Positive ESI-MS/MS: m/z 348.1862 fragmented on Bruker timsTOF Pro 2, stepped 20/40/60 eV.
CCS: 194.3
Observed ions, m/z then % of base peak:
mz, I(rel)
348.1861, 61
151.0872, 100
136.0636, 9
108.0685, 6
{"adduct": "[M+H]+", "formula": "C17H25N5OS", "smiles": "CC(C)c1cc(C(=O)Nc2nnc(CC3CCCCC3)s2)nn1C"}
